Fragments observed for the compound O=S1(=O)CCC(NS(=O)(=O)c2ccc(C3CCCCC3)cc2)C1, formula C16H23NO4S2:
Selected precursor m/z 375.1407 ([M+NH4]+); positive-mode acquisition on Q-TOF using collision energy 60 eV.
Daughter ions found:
	91.0545	100% [C7H7+]
	117.0701	26% [C9H9+]
	105.0704	20% [C8H9+]
	131.0851	10% [C10H11+]
	79.0545	10% [C6H7+]
	159.1176	10% [C12H15+]
	115.0547	9% [C9H7+]
	81.0703	8% [C6H9+]
	129.0707	6% [C10H9+]
	77.0382	4% [C6H5+]
	130.0759	4% [C10H10+]
	144.0944	3% [C11H12+]
	93.0709	2%
	103.0549	2% [C8H7+]
Collision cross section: 197.5
